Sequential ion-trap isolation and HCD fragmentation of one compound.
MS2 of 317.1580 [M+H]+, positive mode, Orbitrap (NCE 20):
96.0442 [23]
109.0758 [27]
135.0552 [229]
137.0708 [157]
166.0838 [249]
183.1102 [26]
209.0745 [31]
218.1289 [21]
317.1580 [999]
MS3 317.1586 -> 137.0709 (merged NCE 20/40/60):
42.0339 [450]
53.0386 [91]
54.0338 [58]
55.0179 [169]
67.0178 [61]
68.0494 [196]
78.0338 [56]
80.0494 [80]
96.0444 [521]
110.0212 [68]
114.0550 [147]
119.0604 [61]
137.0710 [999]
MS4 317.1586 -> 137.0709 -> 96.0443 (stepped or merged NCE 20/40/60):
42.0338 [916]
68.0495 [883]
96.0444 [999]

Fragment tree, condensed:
C14H20F3N4O+ -(C7H11F3N2)-> C7H9N2O+ -(C2H3N)-> C5H6NO+
Based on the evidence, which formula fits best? C14H19F3N4O
Putative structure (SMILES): Cc1ncc(C(=O)NC2CCCN(CC(F)(F)F)C2)c(C)n1
